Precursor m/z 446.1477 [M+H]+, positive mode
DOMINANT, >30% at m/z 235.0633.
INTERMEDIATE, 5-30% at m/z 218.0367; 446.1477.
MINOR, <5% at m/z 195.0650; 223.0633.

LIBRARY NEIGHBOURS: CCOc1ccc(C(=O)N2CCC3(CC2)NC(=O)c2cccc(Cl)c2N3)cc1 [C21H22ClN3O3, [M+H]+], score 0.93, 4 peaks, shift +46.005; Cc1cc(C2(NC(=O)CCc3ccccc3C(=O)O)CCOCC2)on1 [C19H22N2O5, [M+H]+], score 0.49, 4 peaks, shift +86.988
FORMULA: C22H24ClN3O5
FRAGMENTS: 235.0633 C12H12ClN2O+; 218.0367 C12H9ClNO+; 195.0650 C10H11O4+
CLASS: Organoheterocyclic compounds / Piperidines
SMILES: O=C1NC2(CCN(C(=O)c3cc(OC)c(OC)c(OC)c3)CC2)Nc2cc(Cl)ccc21
NAME: 7'-CHLORO-1-(3,4,5-TRIMETHOXYBENZOYL)-3',4'-DIHYDRO-1'H-SPIRO[PIPERIDINE-4,2'-QUINAZOLIN]-4'-ONE
INSTRUMENT: Orbitrap ID-X
COLLISION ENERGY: 15% (normalized)
